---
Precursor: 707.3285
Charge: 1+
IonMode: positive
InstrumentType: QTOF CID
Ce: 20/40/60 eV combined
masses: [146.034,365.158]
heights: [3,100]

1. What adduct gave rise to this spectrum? [2M+Na]+
2. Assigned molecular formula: C18H22N4O3
3. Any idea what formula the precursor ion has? C36H44N8NaO6+
4. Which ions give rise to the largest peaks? 365.158 C18H22N4NaO3+
5. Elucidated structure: COc1ccc(OC(C)C(=O)N2CCN(c3cnccn3)CC2)cc1
